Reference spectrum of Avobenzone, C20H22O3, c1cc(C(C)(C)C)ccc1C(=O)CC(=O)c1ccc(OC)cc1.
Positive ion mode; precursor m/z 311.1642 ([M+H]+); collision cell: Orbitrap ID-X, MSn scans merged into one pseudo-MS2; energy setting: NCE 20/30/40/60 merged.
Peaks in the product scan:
tall (> 30 %): 161.096	135.044	95.049
medium (5–30 %): 311.164	146.073	125.060	118.078	117.070	105.070	103.054	92.026	91.054	77.038	64.031	63.023	51.023
short (≤ 5 %): 79.054	68.997	57.070
